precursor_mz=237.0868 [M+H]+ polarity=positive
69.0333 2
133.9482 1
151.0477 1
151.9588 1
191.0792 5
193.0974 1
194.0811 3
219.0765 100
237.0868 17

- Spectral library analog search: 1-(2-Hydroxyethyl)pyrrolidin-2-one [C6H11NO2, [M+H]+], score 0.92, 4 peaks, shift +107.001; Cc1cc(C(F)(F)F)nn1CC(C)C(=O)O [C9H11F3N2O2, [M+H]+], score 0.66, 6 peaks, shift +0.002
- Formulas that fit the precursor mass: C9H14F2N2OS (+0.1 ppm), C11H12N2O4 (-0.8 ppm), C11H18ClFS (-2.8 ppm), C12H13FN2S (+5.0 ppm); 6 CHNOPSFCl formulas within 5 ppm
- What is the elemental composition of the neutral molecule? C11H12N2O4
- Top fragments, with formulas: 219.0765 C11H11N2O3+
- Neutral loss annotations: H2O (water) to 219.0765
- Tentative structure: COc1ccc(C(=O)O)cc1N1CCNC1=O
- Which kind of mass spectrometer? Orbitrap ID-X
- CE: NCE 20%
